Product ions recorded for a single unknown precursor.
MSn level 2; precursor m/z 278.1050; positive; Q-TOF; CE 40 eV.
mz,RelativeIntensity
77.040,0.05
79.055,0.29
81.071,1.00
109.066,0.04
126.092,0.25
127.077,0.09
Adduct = [M+H]+
Formula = C11H19NO5S
Groups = carboxylic acid, sulfonamide
Name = 4-(oxolane-3-sulfonamido)cyclohexane-1-carboxylic acid
Smiles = O=C(O)C1CCC(NS(=O)(=O)C2CCOC2)CC1
